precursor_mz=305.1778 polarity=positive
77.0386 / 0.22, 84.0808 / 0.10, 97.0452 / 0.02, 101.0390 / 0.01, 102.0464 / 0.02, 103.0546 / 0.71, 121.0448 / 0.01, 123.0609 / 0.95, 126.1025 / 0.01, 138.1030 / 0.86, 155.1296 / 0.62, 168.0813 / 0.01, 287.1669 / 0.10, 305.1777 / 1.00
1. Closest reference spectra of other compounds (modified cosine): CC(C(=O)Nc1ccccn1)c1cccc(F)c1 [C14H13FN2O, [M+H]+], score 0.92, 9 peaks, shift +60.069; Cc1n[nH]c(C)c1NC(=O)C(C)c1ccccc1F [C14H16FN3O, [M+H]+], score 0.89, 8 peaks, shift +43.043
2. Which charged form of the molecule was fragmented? [M+H]+
3. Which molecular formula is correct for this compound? C16H21FN4O
4. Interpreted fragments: 287.1669 C16H20FN4+, 155.1296 C7H15N4+, 138.1030 C7H12N3+, 123.0609 C8H8F+, 103.0546 C8H7+, 77.0386 C6H5+
5. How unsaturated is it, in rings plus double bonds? 8
6. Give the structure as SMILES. CC(C(=O)NCc1n[nH]c(C(C)(C)C)n1)c1ccccc1F
7. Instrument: Bruker timsTOF Pro 2
8. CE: stepped 20/40/60 eV
9. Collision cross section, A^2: 172.4
